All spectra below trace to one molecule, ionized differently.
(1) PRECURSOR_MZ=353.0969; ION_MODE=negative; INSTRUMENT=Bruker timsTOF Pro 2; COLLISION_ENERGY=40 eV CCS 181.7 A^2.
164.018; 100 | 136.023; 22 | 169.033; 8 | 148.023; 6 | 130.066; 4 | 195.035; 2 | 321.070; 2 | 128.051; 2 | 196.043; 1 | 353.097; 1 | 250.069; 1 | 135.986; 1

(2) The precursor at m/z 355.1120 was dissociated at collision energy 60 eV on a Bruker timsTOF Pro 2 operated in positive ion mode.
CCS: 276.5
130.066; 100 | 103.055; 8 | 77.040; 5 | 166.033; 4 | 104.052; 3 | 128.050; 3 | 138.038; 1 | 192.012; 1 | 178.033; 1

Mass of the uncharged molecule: 354.1042 from 353.0969 as [M-H]-, 354.1047 from 355.1120 as [M+H]+.
1. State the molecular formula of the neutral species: C19H18N2O3S
2. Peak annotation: from the [M+H]+ precursor, 166.033 C8H8NOS+; 130.066 C9H8N+; 77.040 C6H5+
3. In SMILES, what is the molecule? [nH]1cc(CC(=O)Nc2sc3c(c2C(=O)OC)CCC3)c2ccccc12
4. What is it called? methyl 2-[2-(1H-indol-3-yl)acetamido]-4H,5H,6H-cyclopenta[b]thiophene-3-carboxylate
